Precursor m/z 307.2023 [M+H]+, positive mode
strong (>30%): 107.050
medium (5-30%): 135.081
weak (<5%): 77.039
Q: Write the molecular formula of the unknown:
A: C17H26N2O3
Q: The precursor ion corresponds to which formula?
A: C17H27N2O3+
Q: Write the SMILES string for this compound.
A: N1(C(CC)C(=O)O)CCN(Cc2ccc(OCC)cc2)CC1
Q: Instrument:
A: Bruker timsTOF Pro 2
Q: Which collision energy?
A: 40 eV
Q: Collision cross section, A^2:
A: 179.3
